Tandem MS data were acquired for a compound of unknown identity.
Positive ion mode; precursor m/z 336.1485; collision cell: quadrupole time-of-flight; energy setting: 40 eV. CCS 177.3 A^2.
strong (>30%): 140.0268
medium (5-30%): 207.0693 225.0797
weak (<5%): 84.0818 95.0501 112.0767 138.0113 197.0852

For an [M+H]+ ion, the uncharged species has mass 336.1485 - 1.0073 = 335.1412 Da.
Neutral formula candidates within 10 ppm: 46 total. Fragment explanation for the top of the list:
C15H21N5O2S -1.1 ppm, 100%
C12H19F2N5O4 +2.1 ppm, 100%
C17H22ClN3O2 +3.5 ppm, 100%
C16H22N3O3P +4.0 ppm, 100%
C15H18FN5O3 +5.5 ppm, 100%
C17H22ClN3O2 and C15H21N5O2S tie on the fragments. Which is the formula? C17H22ClN3O2 (+3.5 ppm, RDBE 8).
Observed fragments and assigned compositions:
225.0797 C11H14ClN2O+, loss of C6H9NO
207.0693 C11H12ClN2+, loss of C6H11NO2
140.0268 C7H7ClN+, loss of C10H16N2O2
112.0767 C6H10NO+, loss of C11H13ClN2O
Fragment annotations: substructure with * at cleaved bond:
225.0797 *N(C)C1CCN(c2ccccc2Cl)C1=O
140.0268 *CN(*)c1ccccc1Cl
112.0767 *C(=O)C1CCCC1N
Hence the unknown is O=C(C1CCCC1N)N(C)C1CCN(c2ccccc2Cl)C1=O, corresponding to C17H22ClN3O2.
FYI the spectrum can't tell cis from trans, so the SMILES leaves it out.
